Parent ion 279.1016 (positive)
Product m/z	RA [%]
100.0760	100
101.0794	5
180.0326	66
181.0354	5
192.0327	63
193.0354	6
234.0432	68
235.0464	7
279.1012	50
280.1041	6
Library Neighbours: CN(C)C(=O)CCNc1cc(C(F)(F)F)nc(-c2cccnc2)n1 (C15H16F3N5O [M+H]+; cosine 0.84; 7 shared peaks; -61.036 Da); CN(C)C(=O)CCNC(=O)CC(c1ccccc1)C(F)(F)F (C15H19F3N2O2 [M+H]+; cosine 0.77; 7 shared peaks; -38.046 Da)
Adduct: [M+H]+
Formula: C13H15ClN4O
Fragments: 234.0432 C11H9ClN3O+, 192.0327 C9H7ClN3+, 180.0326 C8H7ClN3+, 100.0760 C5H10NO+
Smiles: CN(C)C(=O)CCNc1cnc2cc(Cl)ccc2n1
Instrument: Bruker timsTOF Pro 2
Collision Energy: 20 eV
Ccs: 163.1
